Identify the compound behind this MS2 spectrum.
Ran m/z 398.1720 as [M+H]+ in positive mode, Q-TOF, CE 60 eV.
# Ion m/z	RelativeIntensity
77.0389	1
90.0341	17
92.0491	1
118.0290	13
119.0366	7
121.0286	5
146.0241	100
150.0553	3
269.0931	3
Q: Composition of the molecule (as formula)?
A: C21H23N3O5
Q: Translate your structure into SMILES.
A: C1(C(=O)O)CCN(C(=O)c2ccc(NC(=O)c3noc4c3CCCC4)cc2)CC1
